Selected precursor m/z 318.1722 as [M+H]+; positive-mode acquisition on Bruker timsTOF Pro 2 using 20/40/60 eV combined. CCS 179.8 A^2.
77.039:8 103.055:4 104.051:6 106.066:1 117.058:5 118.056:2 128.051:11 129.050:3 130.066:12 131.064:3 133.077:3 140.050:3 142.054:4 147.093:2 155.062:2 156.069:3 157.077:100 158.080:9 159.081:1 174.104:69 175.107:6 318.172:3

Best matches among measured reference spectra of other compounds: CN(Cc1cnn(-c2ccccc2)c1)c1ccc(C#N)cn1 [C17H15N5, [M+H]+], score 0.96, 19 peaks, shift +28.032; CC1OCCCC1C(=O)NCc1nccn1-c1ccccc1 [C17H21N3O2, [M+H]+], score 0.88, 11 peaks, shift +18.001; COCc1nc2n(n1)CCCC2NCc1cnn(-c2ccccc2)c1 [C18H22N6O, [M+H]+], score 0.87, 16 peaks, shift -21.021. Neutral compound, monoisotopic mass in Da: 317.1640. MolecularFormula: C19H19N5. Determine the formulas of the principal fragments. 174.104 C10H12N3+, 157.077 C10H9N2+, 142.054 C9H6N2+, 130.066 C9H8N+, 128.051 C9H6N+, 117.058 C8H7N+, 104.051 C7H6N+, 77.039 C6H5+. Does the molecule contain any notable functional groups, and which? nitrile, benzene ring, pyridine, pyrazole. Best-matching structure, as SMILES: Cc1cc(C)c(C#N)c(N(C)Cc2cnn(-c3ccccc3)c2)n1.
